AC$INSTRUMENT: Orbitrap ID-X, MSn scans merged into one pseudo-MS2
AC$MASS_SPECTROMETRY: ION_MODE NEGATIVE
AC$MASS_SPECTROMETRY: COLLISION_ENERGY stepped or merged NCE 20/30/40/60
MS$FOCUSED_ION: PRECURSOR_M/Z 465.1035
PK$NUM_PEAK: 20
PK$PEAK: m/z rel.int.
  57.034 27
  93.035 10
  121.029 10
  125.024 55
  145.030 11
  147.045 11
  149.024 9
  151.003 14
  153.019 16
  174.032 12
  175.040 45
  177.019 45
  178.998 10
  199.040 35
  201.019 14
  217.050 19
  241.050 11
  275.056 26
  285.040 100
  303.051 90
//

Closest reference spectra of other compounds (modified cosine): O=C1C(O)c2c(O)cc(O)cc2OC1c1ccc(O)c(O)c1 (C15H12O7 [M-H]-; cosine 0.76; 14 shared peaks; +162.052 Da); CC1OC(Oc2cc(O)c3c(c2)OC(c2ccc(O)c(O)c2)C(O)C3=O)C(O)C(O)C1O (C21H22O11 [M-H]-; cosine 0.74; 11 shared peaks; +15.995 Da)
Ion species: [M-H]-
Which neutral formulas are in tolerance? C16H29Cl2FN2O6S (+0.1 ppm), C21H22O12 (-0.8 ppm), C17H24ClF5N2O3S (-1.8 ppm), C16H25ClFN6O3PS (-2.4 ppm), C29H14F4N2 (+3.1 ppm); 198 CHNOPSFCl formulas within 5 ppm
Identify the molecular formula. C21H22O12
Key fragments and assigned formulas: 303.051 C15H11O7-, 285.040 C15H9O6-, 275.056 C14H11O6-, 199.040 C12H7O3-, 177.019 C9H5O4-, 175.040 C10H7O3-, 125.024 C6H5O3-, 57.034 C3H5O-
Precursor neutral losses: C6H10O5 (an anhydrohexose) to 303.051, C6H12O6 (a hexose) to 285.040
Can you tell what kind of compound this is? Phenylpropanoids and polyketides > Flavonoids
Translate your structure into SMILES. O=C1c2c(O)cc(OC3OC(CO)C(O)C(O)C3O)cc2OC(c2ccc(O)c(O)c2)C1O
What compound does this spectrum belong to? Taxifolin 7-glucoside
Natural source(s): Rhododendron prunifolium, Rhododendron bakeri
